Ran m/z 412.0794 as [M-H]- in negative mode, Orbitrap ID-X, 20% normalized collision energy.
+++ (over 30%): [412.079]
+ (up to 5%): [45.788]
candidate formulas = C20H19N3O3S2 (-0.3 ppm), C16H15F3N5O3P (+0.5 ppm), C17H20NO9P (-2.2 ppm), C10H22Cl2FN5O7 (-3.3 ppm); 111 CHNOPSFCl formulas within 5 ppm
formula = C20H19N3O3S2
